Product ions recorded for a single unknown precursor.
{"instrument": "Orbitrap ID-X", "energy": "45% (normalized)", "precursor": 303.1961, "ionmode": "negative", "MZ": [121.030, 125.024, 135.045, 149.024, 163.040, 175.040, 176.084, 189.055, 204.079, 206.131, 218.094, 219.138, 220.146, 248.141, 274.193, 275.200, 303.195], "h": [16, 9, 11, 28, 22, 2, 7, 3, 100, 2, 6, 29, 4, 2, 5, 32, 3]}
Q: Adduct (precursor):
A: [M-H]-
Q: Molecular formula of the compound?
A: C19H28O3
Q: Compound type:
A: Lipids and lipid-like molecules > Prenol lipids > Quinone and hydroquinone lipids
Q: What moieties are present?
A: aldehyde, phenol, benzene ring, prenyl
Q: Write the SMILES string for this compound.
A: CCCCCCCc1c(O)cc(CC=C(C)C)c(O)c1C=O
Q: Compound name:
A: Flavoglaucin
